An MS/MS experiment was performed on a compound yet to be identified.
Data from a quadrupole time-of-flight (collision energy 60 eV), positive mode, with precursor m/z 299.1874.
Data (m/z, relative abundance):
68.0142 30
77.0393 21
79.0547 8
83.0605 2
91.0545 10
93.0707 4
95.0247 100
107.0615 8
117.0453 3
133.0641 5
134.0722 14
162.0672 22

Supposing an [M+H]+ ion, M works out to 299.1874 - 1.0073 = 298.1801 Da.
Mass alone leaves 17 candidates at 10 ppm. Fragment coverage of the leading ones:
C14H23FN4O2 -1.3 ppm, 89%
C17H22N4O +2.6 ppm, 100%
C15H27N2O2P -3.0 ppm, 99%
C16H27ClN2O -3.6 ppm, 97%
C14H26N4OS -8.7 ppm, 89%
Fragment-based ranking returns C17H22N4O; error = +2.6 ppm, RDBE = 9.
Consistent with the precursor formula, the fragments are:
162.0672 C8H8N3O+, loss of C9H15N
134.0722 C7H8N3+, loss of C10H15NO
91.0545 C7H7+, loss of C10H16N4O
79.0547 C6H7+, loss of C11H16N4O
77.0393 C6H5+, loss of C11H18N4O
Fragments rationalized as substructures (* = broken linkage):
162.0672 *C(=O)c1cnc(C2CC2)nc1N
134.0722 *c1cnc(C2CC2)nc1N
Verdict: Nc1nc(C2CC2)ncc1C(=O)N1CC2(CCC2)C1C1CC1 (formula C17H22N4O).
